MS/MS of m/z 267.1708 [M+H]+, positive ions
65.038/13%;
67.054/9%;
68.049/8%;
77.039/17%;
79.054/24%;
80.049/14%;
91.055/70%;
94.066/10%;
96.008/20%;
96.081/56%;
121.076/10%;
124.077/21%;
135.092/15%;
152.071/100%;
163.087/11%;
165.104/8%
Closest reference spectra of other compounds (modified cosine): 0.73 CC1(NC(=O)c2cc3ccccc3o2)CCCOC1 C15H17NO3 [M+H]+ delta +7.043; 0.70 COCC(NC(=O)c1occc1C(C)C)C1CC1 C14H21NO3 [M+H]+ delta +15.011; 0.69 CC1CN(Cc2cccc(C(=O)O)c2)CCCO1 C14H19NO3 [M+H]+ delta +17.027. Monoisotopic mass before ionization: 266.1630. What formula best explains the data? C14H22N2O3. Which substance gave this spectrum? 5-tert-butyl-N-[(1R,2R)-2-hydroxycyclopentyl]-N-methyl-1,2-oxazole-3-carboxamide. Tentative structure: C1CCC(O)C1N(C)C(=O)c1cc(C(C)(C)C)on1. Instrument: Bruker timsTOF Pro 2. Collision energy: 60 eV. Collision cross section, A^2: 166.7.
